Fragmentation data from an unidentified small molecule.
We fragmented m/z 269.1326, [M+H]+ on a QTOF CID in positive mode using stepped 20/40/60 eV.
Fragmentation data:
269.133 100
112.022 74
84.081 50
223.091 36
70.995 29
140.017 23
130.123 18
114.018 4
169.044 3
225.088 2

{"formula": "C13H20N2O2S", "smiles": "CCOC1CCN(C(=O)Cc2csc(C)n2)CC1", "name": "1-(4-ethoxypiperidin-1-yl)-2-(2-methyl-1,3-thiazol-4-yl)ethan-1-one"}
